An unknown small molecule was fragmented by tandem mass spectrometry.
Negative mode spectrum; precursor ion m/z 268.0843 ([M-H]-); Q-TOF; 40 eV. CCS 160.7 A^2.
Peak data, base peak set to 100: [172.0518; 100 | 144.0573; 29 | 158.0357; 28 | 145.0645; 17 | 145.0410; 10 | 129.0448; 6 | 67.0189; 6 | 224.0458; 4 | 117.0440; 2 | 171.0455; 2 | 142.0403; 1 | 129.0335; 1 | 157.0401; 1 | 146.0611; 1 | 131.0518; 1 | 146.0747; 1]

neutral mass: 269.0913
formula: C13H11N5O2
smiles: Cc1c(NC(=O)c2ccco2)cccc1-n1cnnn1
name: N-[2-methyl-3-(1H-1,2,3,4-tetrazol-1-yl)phenyl]furan-2-carboxamide
